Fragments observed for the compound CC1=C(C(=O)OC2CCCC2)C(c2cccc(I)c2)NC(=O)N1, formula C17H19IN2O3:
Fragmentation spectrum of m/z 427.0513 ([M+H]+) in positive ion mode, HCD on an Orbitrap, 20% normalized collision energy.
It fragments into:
       mz     Abund       ion
 427.0513       999 C17H20IN2O3+
 358.9886       948 C12H12IN2O3+
 315.9829       751 C11H11INO2+
 297.9724       266 C11H9INO+
 298.9564       211 C11H8IO2+
 231.9613       136   C7H7IN+
 257.9413       107  C8H5INO+
  61.0393        99   CH5N2O+
  91.0538        97     C7H7+
 384.0461        91 C16H19INO2+
 155.0443        74
  84.0442        52   C4H6NO+
